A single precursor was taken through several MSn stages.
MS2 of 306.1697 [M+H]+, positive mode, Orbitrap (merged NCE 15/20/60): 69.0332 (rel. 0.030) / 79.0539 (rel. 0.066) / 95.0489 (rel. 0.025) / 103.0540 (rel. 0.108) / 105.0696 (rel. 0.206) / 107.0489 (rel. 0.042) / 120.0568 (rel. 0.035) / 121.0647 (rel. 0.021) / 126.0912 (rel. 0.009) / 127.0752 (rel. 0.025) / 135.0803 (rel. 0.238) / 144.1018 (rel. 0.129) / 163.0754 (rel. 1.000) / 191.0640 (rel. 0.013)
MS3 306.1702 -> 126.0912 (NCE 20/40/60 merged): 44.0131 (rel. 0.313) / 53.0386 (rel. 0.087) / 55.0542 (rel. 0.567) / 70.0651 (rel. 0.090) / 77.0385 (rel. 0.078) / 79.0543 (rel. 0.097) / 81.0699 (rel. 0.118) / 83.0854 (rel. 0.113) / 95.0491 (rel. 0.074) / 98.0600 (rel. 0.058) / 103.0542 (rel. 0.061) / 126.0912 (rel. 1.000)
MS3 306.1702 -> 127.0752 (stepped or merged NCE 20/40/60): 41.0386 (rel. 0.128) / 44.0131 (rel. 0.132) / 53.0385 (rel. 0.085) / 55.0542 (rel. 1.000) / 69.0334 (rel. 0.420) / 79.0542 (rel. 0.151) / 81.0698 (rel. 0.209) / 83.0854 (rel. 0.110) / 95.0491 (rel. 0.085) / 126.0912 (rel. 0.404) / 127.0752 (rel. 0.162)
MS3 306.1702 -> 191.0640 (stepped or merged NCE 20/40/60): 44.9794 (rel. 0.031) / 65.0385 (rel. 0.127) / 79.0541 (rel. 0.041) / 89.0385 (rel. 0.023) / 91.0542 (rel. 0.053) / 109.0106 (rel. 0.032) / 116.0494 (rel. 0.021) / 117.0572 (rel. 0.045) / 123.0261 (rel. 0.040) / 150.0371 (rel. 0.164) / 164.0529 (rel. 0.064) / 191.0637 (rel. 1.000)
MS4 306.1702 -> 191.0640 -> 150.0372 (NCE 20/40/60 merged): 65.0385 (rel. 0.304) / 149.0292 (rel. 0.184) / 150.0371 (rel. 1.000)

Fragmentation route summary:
C17H24NO4+ -(C10H12O3)-> C7H12NO+
C17H24NO4+ -(C10H13NO2)-> C7H11O2+
Q: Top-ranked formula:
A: C17H23NO4
Q: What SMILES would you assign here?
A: CCC1OCCC1C(=O)NC1CCOc2ccc(OC)cc21
Q: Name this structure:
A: (2RS,3SR)-2-ethyl-N-[(4S)-6-methoxy-3,4-dihydro-2H-1-benzopyran-4-yl]oxolane-3-carboxamide
